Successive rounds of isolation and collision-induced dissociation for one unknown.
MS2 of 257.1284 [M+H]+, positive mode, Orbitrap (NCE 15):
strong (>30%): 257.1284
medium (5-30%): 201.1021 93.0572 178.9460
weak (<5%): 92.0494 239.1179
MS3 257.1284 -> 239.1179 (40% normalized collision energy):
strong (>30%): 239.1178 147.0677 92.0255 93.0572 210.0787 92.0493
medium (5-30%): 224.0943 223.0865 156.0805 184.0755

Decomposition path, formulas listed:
C15H17N2O2+ -(H2O)-> C15H15N2O+
Question: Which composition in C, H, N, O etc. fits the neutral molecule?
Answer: C15H16N2O2
Question: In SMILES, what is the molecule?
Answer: CCC(=O)Nc1cccc(OCc2cccnc2)c1
